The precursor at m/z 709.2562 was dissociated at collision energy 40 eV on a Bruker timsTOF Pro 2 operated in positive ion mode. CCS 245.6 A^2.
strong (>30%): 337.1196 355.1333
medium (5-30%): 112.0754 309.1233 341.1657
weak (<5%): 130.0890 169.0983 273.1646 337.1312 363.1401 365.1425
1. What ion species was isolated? [2M+H]+
2. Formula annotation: C16H22N2O5S
3. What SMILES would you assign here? CNS(=O)(=O)c1ccc(CCC(=O)N2CCCC(C(=O)O)C2)cc1
